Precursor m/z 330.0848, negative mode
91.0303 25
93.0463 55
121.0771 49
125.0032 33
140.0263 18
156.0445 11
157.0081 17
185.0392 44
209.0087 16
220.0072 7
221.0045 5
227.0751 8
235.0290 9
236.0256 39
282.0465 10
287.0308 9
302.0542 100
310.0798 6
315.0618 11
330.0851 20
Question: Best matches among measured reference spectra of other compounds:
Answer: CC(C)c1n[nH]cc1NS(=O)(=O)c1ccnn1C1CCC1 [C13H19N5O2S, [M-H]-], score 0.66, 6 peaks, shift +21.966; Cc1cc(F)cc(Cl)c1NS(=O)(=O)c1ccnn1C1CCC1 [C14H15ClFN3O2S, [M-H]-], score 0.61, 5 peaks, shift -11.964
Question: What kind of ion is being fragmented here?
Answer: [M-H]-
Question: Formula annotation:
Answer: C12H15F2N5O2S
Question: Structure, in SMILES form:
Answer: C1CCC1n1cc(S(=O)(=O)Nc2cn(C)nc2C(F)F)cn1
Question: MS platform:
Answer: Bruker timsTOF Pro 2
Question: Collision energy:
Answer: 40 eV
Question: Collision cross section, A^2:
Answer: 174.7
